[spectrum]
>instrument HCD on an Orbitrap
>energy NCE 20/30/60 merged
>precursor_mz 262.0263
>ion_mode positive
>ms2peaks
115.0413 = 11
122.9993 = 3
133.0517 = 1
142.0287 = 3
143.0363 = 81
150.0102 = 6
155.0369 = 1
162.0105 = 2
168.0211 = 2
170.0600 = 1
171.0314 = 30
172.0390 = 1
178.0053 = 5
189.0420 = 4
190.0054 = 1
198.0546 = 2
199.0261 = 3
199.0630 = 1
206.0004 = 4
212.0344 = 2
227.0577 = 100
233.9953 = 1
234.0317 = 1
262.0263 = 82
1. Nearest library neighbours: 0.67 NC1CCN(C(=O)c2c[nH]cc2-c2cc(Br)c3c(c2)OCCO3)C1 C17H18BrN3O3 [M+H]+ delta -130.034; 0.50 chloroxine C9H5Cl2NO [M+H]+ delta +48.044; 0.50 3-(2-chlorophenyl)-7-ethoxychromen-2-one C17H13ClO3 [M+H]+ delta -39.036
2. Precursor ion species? [M+H-H2O]+
3. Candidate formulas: C13H10ClNO4 (-0.9 ppm), C11H6FN3O5 (+1.6 ppm), C7H11ClN5O3P (+2.8 ppm); 23 CHNOPSFCl formulas within 5 ppm
4. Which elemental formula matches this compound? C13H10ClNO4
5. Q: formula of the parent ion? C13H9ClNO3+
6. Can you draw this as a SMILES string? c12c(Cl)cc(-c3c[nH]cc3C(=O)O)cc1OCCO2
7. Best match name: 4-(8-chloro-2,3-dihydro-1,4-benzodioxin-6-yl)-1H-pyrrole-3-carboxylic acid
